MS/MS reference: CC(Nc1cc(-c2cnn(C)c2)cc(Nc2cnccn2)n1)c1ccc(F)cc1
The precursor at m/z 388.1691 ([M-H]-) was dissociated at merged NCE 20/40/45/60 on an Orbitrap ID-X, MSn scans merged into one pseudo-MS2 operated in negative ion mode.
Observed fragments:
264.099 100
388.168 66
182.047 13
133.052 11
223.073 10
195.055 4
89.014 3
233.057 3
81.046 3
222.065 2
